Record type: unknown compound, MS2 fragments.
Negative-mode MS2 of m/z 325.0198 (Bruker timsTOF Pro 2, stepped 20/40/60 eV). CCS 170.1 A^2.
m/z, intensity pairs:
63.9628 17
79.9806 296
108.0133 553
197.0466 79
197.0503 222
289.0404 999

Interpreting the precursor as [M+Cl]- gives M = 325.0198 - 34.9694, i.e. 290.0504 Da.
Mass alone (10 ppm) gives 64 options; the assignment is C11H15ClN2O3S, error +4.2 ppm, RDBE 5.
Explained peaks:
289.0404 C11H14ClN2O3S-, loss of hydrogen chloride (ClH)
197.0466 C9H10ClN2O-, loss of C2H5ClO2S
108.0133 C2H6NO2S-, loss of C9H9Cl2NO
79.9806 H2NO2S-, loss of C11H13Cl2NO
Fragment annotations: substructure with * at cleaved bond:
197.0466 *NCCNC(=O)c1ccc(Cl)cc1
108.0133 *NS(=O)(=O)CC
79.9806 *NS(*)(=O)=O
Note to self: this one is CCS(=O)(=O)NCCNC(=O)c1ccc(Cl)cc1, C11H15ClN2O3S.
